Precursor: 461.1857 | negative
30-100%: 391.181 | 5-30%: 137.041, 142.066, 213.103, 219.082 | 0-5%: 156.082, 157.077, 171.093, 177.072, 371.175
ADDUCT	[M-H]-
FORMULA	C25H26F4N2O2
GROUPS	alcohol; aniline nitrogen; benzene ring; pyridine; trifluoromethyl; aryl fluoride
NAME	Mapracorat
SMILES	Cc1ccc2c(NCC(O)(CC(C)(C)c3cc(F)cc4c3OCC4)C(F)(F)F)cccc2n1
INSTRUMENT	Orbitrap ID-X, MSn scans merged into one pseudo-MS2
COLLISION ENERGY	NCE 15/20/40/60 merged
